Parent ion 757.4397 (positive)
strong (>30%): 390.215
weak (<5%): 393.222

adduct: [2M+Na]+
formula: C22H29N3O2
fragments: 390.215 C22H29N3NaO2+
instrument: Bruker timsTOF Pro 2
collision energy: 20/40/60 eV combined
ccs: 260.6
